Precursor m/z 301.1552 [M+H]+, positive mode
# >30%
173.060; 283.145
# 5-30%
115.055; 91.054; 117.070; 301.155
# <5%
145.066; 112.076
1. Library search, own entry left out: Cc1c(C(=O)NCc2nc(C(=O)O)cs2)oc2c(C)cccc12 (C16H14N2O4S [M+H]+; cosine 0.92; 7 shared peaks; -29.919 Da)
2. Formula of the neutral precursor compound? C17H20N2O3
3. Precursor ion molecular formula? C17H21N2O3+
4. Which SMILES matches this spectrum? c1(C(=O)NCC2CCCC(=O)N2)coc2cc(C)c(C)cc12
5. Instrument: Bruker timsTOF Pro 2
6. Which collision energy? stepped 20/40/60 eV
7. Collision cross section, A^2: 177.7
